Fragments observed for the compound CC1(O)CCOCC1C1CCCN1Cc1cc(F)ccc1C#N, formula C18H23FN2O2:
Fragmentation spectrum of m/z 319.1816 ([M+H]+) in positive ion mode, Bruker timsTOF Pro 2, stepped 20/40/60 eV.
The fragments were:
319.1833: 62 | 301.1719: 8 | 203.0993: 100 | 134.0413: 63 | 107.0300: 6
